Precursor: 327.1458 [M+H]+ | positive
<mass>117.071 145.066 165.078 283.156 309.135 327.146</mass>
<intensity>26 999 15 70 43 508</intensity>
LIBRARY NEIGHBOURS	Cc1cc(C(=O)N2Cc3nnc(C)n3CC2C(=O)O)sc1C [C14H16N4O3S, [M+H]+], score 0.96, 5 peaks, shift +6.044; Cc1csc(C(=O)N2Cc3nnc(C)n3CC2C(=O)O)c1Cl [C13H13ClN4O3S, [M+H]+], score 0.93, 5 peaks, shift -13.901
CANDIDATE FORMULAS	C17H18N4O3 (+1.9 ppm), C13H23FO8 (+2.5 ppm), C14H25ClF2N2S (-3.0 ppm), C16H23ClN2O3 (-3.7 ppm), C15H17F3N4O (+9.4 ppm); 45 CHNOPSFCl formulas within 10 ppm
FORMULA	C17H18N4O3
SMILES	Cc1nnc2n1CC(C(=O)O)N(C(=O)c1cccc3c1CCC3)C2
NAME	7-(2,3-dihydro-1H-indene-4-carbonyl)-3-methyl-5H,6H,7H,8H-[1,2,4]triazolo[4,3-a]pyrazine-6-carboxylic acid
INSTRUMENT	Bruker timsTOF Pro 2
COLLISION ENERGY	20 eV
CCS	179.3
